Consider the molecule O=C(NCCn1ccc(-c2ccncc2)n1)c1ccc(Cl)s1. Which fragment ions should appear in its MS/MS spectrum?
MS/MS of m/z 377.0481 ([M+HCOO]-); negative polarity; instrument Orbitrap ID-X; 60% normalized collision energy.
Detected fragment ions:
# m/z,Abund
144.0559,100
116.9564,95
80.9798,42
41.9980,4
44.9977,4
